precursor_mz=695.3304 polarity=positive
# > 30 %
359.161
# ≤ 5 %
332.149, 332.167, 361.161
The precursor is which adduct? [2M+Na]+
Neutral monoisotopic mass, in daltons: 336.1699
So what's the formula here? C18H20N6O
Total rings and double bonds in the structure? 12
Deduced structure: CCN(C)c1ccc(C(=O)Nc2cc(-n3cnnn3)ccc2C)cc1
MS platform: Bruker timsTOF Pro 2
Collision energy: 20 eV
CCS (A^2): 275.6
